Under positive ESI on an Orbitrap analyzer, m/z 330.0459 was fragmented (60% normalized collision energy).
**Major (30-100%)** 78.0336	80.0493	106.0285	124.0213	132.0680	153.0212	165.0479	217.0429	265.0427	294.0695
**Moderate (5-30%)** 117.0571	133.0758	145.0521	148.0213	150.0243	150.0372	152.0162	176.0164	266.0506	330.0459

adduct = [M+H]+
formula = C16H12ClN3OS
name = [2-(4-chloroanilino)-4-methyl-1,3-thiazol-5-yl](4-pyridinyl)methanone
smiles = Cc1nc(Nc2ccc(Cl)cc2)sc1C(=O)c1ccncc1
